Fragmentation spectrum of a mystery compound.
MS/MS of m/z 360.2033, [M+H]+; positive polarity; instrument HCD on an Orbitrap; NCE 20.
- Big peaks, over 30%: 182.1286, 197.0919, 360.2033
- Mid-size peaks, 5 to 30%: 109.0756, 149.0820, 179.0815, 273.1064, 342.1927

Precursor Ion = C18H26N5O3+
Formula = C18H25N5O3
Rdbe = 9
Smiles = Cc1noc(C2(C)CCN(C(=O)c3n[nH]c4c3CC(C)OC4C)CC2)n1
